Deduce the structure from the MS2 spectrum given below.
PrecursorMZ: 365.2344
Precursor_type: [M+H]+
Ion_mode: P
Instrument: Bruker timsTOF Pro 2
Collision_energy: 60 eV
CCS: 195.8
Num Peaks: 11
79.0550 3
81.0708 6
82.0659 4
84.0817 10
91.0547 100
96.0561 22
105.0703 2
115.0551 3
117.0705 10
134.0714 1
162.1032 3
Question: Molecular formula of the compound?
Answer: C22H28N4O
Question: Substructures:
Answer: amide, aniline nitrogen, benzene ring, piperidine
Question: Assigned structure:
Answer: O=C(C1CCC(c2ccccc2)CC1)N1CCC(Nc2cccnn2)CC1
